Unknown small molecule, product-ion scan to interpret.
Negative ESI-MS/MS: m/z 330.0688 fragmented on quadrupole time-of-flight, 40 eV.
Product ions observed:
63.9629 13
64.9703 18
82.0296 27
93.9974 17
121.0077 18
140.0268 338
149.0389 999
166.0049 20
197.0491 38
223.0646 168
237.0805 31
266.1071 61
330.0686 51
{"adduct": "[M-H]-", "precursor_ion": "C13H17ClN3O3S-", "neutral_losses": "O2S (sulfur dioxide) to 266.1071", "formula": "C13H18ClN3O3S", "smiles": "C(=O)(CN1CCCN(C)S1(=O)=O)Nc1ccc(C)c(Cl)c1"}
